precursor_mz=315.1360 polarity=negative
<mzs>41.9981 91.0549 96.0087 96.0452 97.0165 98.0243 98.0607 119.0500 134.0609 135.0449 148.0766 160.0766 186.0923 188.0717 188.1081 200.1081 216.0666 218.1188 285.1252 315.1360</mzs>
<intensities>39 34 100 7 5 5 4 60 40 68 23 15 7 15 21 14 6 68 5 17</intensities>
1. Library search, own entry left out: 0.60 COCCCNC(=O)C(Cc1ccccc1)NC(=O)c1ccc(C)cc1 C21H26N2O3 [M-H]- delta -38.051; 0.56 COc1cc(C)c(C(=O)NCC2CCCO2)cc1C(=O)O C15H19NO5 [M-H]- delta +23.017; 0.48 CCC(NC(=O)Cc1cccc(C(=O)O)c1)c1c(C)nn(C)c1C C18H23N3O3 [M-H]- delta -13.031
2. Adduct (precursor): [M-H]-
3. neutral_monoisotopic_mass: 316.1423
4. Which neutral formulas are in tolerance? C10H26ClN4O3P (+0.5 ppm), C20H19F3 (-1.9 ppm), C8H22FN6O4P (+2.7 ppm), C17H20N2O4 (+3.1 ppm), C11H22F2N2O6 (-4.2 ppm); 22 CHNOPSFCl formulas within 5 ppm
5. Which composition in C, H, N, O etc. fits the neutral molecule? C17H20N2O4
6. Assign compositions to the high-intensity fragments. 218.1188 C13H16NO2-, 119.0500 C8H7O-, 96.0087 C4H2NO2-
7. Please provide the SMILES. C1CCN(C(=O)c2ccc(CC3CC(=O)NC3=O)cc2)C1CO
8. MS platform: Orbitrap ID-X
9. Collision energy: 45% (normalized)
